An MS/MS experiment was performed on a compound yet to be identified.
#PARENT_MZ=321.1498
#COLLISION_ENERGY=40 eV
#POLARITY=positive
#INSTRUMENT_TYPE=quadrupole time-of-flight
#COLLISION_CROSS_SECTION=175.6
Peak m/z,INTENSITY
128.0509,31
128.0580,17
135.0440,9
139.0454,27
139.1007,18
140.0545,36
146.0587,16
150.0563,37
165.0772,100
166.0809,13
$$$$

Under [M+H]+, neutral M equals 321.1498 - 1.0073 = 320.1425 Da.
The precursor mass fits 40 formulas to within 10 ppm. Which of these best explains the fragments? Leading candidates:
C11H21FN6O2S -1.7 ppm, 95%
C14H20N6OS +1.9 ppm, 100%
C12H25N4O2PS -3.3 ppm, 85%
C11H18F2N6O3 +5.2 ppm, 83%
Most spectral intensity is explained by C14H20N6OS; it sits at +1.9 ppm with RDBE 8.
The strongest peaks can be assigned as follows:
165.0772 C7H9N4O+, loss of C7H12N2S
140.0545 C7H10NS+, loss of C7H11N5O
139.0454 C7H9NS+, loss of C7H12N5O
Pieces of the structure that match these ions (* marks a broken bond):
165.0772 *C(=O)Nc1cnc(N(C)C)nc1
140.0545 *CC(C)c1nc(C)cs1
139.0454 *CC(C)c1nc(C)cs1
Annotated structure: 1-[2-(dimethylamino)pyrimidin-5-yl]-3-[2-(4-methyl-1,3-thiazol-2-yl)propyl]urea (C14H20N6OS), Cc1csc(C(C)CNC(=O)Nc2cnc(N(C)C)nc2)n1
